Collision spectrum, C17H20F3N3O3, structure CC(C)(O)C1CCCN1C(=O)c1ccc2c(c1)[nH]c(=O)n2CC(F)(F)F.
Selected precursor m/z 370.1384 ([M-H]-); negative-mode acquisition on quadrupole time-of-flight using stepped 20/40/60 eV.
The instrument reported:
m [5–30 %]: [127.030 [C8H3N2-] 272.139 [C15H18N3O2-]]
s [> 30 %]: [350.132 [C17H18F2N3O3-] 370.139 [C17H19F3N3O3-] 302.130 [C16H17FN3O2-]]
Ion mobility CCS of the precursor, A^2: 192.7
